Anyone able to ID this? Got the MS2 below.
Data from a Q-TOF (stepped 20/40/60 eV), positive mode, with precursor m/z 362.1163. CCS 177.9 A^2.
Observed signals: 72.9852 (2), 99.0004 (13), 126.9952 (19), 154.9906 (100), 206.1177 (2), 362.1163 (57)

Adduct [M+H]+ -> M = 362.1163 - 1.0073 = 361.1090 Da
Elemental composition C19H20ClNO4 (+2.6 ppm, RDBE 10), picked from 97 formulas within 10 ppm.
Going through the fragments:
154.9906 C7H4ClO2+, loss of C12H17NO2
126.9952 C6H4ClO+, loss of C13H17NO3
99.0004 C5H4Cl+, loss of C14H17NO4
The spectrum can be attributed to 4-chloro-3-(7,8-dimethoxy-2,3,4,5-tetrahydro-1H-3-benzazepine-3-carbonyl)phenol, C19H20ClNO4, COc1cc2c(cc1OC)CCN(C(=O)c1cc(O)ccc1Cl)CC2.
